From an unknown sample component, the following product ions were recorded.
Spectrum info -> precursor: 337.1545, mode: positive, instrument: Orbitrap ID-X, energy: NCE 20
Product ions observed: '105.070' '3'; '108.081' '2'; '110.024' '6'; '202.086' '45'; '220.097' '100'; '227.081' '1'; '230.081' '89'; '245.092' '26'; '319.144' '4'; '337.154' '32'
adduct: [M+H]+
formula: C20H20N2O3
groups: amide; imide; benzene ring
smiles: Cc1cccc(NC(=O)CN2C(=O)C3C4C=CC(C5CC45)C3C2=O)c1
